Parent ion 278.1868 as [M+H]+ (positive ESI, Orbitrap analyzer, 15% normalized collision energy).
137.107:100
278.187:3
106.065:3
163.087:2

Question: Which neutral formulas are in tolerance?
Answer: C15H23N3O2 (+1.8 ppm), C14H28ClNO2 (-4.8 ppm), C10H24ClN7 (+4.9 ppm); 6 CHNOPSFCl formulas within 5 ppm
Question: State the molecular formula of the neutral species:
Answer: C15H23N3O2
Question: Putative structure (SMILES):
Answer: CC(c1ccccn1)N(C)C(=O)NCC1CCOCC1
